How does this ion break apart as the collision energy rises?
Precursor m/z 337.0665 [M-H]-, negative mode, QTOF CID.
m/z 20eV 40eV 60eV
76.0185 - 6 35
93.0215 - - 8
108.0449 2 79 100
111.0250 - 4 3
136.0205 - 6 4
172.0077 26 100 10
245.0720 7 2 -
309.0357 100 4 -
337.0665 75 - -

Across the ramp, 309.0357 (C13H10FN2O4S-) is the base peak at the low end and 108.0449 (C6H6NO-) at the high end.
Question: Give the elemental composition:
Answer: C15H15FN2O4S
Question: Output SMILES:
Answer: COc1ccc(S(=O)(=O)NC2CCOc3ccc(F)cc32)cn1
Question: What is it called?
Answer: N-(6-fluoro-3,4-dihydro-2H-1-benzopyran-4-yl)-6-methoxypyridine-3-sulfonamide
